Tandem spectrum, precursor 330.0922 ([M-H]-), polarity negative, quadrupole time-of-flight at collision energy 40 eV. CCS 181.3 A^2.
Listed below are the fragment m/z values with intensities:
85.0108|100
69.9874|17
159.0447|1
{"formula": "C16H17N3O3S", "smiles": "CCc1nnsc1C(=O)NC(C)c1cc2cccc(OC)c2o1", "name": "4-ethyl-N-[1-(7-methoxy-1-benzofuran-2-yl)ethyl]-1,2,3-thiadiazole-5-carboxamide"}
